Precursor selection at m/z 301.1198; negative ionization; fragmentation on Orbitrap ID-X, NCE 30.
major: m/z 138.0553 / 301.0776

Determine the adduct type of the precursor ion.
[M-H]-
What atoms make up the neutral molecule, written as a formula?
C16H18N2O4
